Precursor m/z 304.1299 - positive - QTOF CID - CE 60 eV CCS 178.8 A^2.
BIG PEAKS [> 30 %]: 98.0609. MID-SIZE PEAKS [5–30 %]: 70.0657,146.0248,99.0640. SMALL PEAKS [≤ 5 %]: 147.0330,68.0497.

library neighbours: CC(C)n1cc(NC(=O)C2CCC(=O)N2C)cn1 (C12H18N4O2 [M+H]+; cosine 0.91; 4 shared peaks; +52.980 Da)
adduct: [M+H]+
formula: C15H17N3O4
precursor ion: C15H18N3O4+
fragments: 147.0330 C8H5NO2+, 146.0248 C8H4NO2+, 98.0609 C5H8NO+, 70.0657 C4H8N+
smiles: C1(=O)CC(NC(=O)COc2ccc(C#N)cc2OC)CN1C
name: 2-(4-cyano-2-methoxyphenoxy)-N-(1-methyl-5-oxopyrrolidin-3-yl)acetamide
